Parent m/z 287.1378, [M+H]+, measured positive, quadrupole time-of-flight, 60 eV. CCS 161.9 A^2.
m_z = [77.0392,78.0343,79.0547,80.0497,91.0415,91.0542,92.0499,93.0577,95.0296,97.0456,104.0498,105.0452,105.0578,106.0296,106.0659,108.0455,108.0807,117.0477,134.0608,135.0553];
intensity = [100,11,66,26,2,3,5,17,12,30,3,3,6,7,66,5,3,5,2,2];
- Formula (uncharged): C14H17F3N2O
- Seeing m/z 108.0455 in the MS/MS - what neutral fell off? C8H12F3N
- Annotated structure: O=C(NCC1(C(F)(F)F)CCC1)c1[nH]ccc1C1CC1
